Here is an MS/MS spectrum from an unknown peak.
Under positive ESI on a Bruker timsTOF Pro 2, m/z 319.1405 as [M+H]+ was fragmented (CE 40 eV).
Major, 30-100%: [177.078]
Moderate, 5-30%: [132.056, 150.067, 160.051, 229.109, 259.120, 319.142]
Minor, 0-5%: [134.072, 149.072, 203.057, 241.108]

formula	C15H18N4O4
groups	carboxylic acid, amide, pyridine, pyrazole
smiles	Cc1[nH]nc2ncc(C(=O)NC3(CC(=O)O)CCOCC3)cc12
